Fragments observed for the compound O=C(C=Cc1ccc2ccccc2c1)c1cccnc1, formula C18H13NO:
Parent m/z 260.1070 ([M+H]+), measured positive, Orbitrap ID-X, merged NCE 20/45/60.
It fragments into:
STRONG [> 30 %]: 260.1077 [C18H14NO+],80.0495 [C5H6N+]. MEDIUM [5–30 %]: 153.0701 [C12H9+],132.0446 [C8H6NO+],181.0653 [C13H9O+],242.0971 [C18H12N+],152.0623 [C12H8+],106.0289 [C6H4NO+],104.0496 [C7H6N+],78.0339 [C5H4N+]. WEAK [≤ 5 %]: 241.0892 [C18H11N+],96.0445.
